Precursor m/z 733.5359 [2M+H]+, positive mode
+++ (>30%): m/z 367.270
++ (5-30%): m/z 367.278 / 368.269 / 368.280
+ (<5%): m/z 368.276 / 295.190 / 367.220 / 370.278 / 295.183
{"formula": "C19H34N4O3", "fragments": "367.270 C19H35N4O3+", "instrument": "Bruker timsTOF Pro 2", "collision_energy": "40 eV"}
